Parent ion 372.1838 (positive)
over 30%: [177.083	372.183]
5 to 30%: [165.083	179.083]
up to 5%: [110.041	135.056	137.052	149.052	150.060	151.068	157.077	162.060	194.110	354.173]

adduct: [M+H]+
candidate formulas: C14H25F4N5S (-0.4 ppm), C19H22FN5O2 (+2.1 ppm), C17H27FN3O3P (-2.4 ppm), C12H27FN5O5P (+8.5 ppm); 55 CHNOPSFCl formulas within 10 ppm
formula: C19H22FN5O2
fragments: 179.083 C9H11N2O2+, 177.083 C10H10FN2+, 165.083 C9H10FN2+
rdbe: 11
groups: amide; benzene ring; imidazole; pyrazole; aryl fluoride
smiles: CC1Cc2c(C(=O)NCCc3nc4c(F)cccc4n3C)n[nH]c2C(C)O1
instrument: Bruker timsTOF Pro 2
collision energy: 20/40/60 eV combined
ccs: 191.0
